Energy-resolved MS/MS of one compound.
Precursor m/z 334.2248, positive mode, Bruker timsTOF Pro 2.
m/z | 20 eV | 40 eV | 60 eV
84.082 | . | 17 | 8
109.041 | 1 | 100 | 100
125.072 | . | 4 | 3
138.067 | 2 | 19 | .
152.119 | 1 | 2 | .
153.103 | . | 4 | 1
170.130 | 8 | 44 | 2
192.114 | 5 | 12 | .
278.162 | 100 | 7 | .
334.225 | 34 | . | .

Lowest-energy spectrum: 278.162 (C13H20N5O2+) on top. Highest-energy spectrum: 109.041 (C5H5N2O+) on top.
Ion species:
[M+H]+
Fragmentation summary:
278.162 C13H20N5O2+, 192.114 C10H14N3O+, 170.130 C8H16N3O+, 138.067 C6H8N3O+, 109.041 C5H5N2O+, 84.082 C5H10N+
Which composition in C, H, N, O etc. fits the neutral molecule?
C17H27N5O2
Molecular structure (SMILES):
O=C(c1cc(C)n(C(C)(C)C)n1)N1CCC(N2CCNC2=O)CC1
